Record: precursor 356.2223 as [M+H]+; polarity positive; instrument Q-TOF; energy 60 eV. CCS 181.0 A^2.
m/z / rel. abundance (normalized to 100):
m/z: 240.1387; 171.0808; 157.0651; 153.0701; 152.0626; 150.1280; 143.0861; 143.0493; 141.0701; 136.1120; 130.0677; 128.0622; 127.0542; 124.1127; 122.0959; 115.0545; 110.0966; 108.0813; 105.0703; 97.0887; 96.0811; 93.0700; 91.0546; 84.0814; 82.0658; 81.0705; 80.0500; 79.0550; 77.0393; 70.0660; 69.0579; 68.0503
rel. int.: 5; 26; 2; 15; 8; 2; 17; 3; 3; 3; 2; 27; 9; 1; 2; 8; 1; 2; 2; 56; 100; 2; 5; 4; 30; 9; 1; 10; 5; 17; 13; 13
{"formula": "C22H29NO3", "smiles": "N1(CCOc2cccc3ccccc23)CCCC1C1COCCC1(C)O"}
